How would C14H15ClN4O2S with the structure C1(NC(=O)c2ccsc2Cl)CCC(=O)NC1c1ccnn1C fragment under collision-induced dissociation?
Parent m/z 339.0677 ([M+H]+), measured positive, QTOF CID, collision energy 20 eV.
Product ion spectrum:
95.0609:5 <C5H7N2+>; 144.9513:100 <C5H2ClOS+>; 150.1029:3 <C8H12N3+>; 161.9781:3 <C5H5ClNOS+>; 177.1137:54 <C9H13N4+>; 178.0979:36 <C9H12N3O+>; 257.0151:8 <C10H10ClN2O2S+>; 294.0473:3 <C13H13ClN3OS+>; 304.0311:10 <C14H11ClN3OS+>; 322.0414:14 <C14H13ClN3O2S+>; 339.0679:28 <C14H16ClN4O2S+>
